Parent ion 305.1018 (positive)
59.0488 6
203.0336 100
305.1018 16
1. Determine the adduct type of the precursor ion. [M+H]+
2. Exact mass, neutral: 304.0947
3. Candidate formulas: C16H16O6 (-0.5 ppm), C9H19ClF2N4OS (+3.0 ppm), C9H13F5N4O2 (-4.4 ppm); 30 CHNOPSFCl formulas within 5 ppm
4. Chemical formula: C16H16O6
5. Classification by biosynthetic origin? Shikimates and Phenylpropanoids > Coumarins
6. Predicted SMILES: CC(C)(O)C(O)COc1c2ccoc2cc2oc(=O)ccc12
7. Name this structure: Oxypeucedanin
8. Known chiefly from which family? Apiaceae
9. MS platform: Orbitrap ID-X
10. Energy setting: 30% (normalized)
